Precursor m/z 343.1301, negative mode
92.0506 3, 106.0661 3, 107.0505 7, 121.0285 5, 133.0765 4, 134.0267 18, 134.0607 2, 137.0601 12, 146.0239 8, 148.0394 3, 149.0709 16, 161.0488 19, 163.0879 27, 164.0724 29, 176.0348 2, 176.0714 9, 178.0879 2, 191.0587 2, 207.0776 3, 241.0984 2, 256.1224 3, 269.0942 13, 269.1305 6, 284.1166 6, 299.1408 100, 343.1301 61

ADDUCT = [M-H]-
FORMULA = C18H20N2O5
NEUTRAL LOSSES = CO2 (carbon dioxide) to 299.1408
SMILES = COc1ccc(CN(C)C(=O)c2ccc(C(=O)O)c(C)n2)c(OC)c1
INSTRUMENT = Bruker timsTOF Pro 2
COLLISION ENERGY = 20/40/60 eV combined
CCS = 180.5
